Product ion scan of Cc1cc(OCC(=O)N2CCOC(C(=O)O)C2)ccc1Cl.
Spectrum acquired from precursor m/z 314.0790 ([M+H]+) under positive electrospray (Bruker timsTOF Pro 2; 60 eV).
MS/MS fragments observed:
125.0159 100 / 86.0605 35 / 89.0391 21 / 91.0545 20 / 99.0003 14 / 127.0316 9 / 90.0472 7 / 107.0496 5
CCS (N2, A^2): 173.2
